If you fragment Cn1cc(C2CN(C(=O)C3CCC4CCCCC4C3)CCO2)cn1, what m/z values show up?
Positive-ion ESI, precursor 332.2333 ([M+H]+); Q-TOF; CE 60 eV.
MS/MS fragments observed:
+++, 30-100%: [95.086 [C7H11+],81.070 [C6H9+]]
++, 5-30%: [123.079 [C8H11O+],109.076 [C6H9N2+],93.070 [C7H9+],86.060 [C4H8NO+],83.061 [C4H7N2+],79.054 [C6H7+],77.039,67.054 [C5H7+]]
+, 0-5%: [168.114 [C8H14N3O+],137.133 [C10H17+],125.071 [C6H9N2O+],96.067 [C5H8N2+],91.055 [C7H7+],80.049 [C5H6N+],69.070 [C5H9+],65.038 [C5H5+]]
CCS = 187.3
